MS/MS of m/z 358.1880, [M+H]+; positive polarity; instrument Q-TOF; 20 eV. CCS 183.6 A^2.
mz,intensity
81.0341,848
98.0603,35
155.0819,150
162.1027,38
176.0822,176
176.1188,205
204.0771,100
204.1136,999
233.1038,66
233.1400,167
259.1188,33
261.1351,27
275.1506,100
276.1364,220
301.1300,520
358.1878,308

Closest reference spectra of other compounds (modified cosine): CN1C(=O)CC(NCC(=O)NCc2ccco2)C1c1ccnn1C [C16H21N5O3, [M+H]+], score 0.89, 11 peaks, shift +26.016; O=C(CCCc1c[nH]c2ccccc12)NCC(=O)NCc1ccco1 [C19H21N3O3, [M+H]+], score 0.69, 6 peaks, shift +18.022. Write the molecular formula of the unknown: C18H23N5O3. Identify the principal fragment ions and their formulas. 301.1300 C15H17N4O3+; 204.1136 C11H14N3O+; 81.0341 C5H5O+. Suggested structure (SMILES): Cn1nccc1C1C(NCC(=O)NCc2ccco2)CC(=O)N1C1CC1.
